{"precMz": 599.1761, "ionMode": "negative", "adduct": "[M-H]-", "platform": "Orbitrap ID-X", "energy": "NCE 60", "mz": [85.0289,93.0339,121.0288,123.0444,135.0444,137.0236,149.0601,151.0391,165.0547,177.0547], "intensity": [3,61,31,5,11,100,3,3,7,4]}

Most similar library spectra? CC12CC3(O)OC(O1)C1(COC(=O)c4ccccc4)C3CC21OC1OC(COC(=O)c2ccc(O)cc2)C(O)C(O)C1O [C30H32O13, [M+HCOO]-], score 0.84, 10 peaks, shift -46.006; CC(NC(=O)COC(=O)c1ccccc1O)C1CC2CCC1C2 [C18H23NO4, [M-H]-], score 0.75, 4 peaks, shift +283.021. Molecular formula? C30H32O13. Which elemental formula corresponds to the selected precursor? C30H31O13-. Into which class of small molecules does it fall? Prenol lipids. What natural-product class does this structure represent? Terpenoids / Monoterpenoids / Pinane monoterpenoids. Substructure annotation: ester; phenol; alcohol; glycoside; benzene ring. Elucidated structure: CC12CC3(O)OC(O1)C1(COC(=O)c4ccc(O)cc4)C3CC21OC1OC(COC(=O)c2ccccc2)C(O)C(O)C1O. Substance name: Benzoyloxypaeoniflorin. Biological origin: Paeonia suffruticosa, Paeonia delavayi.
